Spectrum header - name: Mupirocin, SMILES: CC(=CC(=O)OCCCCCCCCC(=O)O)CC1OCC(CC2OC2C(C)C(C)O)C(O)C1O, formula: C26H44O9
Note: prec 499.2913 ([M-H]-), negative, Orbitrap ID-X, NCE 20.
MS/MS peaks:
+++ (>30%): 173.118 [C9H17O3-]; 499.290 [C26H43O9-]
++ (5-30%): 279.160 [C16H23O4-]; 297.170 [C16H25O5-]; 325.164 [C17H25O6-]
